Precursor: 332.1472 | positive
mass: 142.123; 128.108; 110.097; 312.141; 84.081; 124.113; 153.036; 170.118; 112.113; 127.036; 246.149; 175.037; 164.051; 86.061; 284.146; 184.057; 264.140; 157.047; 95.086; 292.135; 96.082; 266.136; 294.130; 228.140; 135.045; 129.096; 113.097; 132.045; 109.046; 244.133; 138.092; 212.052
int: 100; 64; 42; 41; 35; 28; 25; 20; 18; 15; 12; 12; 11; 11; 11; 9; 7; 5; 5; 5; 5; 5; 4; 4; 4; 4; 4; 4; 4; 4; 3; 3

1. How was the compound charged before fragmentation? [M+H]+
2. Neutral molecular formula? C16H20F3NO3
3. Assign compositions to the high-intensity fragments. 312.141 C16H20F2NO3+; 170.118 C9H16NO2+; 142.123 C8H16NO+; 128.108 C7H14NO+; 124.113 C8H14N+; 112.113 C7H14N+; 110.097 C7H12N+; 84.081 C5H10N+
4. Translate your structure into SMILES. CC1(C)CN(C(=O)COc2ccccc2C(F)(F)F)CCC1O
5. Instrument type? Bruker timsTOF Pro 2
6. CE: 40 eV
7. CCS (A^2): 171.6
